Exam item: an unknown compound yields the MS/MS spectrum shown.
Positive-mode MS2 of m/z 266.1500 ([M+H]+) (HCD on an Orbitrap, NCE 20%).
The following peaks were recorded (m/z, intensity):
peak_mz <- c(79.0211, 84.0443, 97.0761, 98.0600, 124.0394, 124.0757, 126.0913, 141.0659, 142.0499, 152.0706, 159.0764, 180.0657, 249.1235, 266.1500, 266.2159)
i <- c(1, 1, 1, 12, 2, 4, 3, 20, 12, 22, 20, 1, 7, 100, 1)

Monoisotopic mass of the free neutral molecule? 265.1426. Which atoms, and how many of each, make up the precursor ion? C13H20N3O3+. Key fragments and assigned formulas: 249.1235 C13H17N2O3+, 152.0706 C8H10NO2+, 141.0659 C6H9N2O2+, 124.0757 C7H10NO+, 98.0600 C5H8NO+. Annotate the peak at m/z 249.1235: C13H17N2O3+. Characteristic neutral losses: H3N (ammonia) to 249.1235. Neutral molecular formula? C13H19N3O3. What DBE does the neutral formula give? 6. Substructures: amide; pyrrolidine. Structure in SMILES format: Cc1nc(C(C)C)oc1C(=O)N1CCC(C(N)=O)C1.
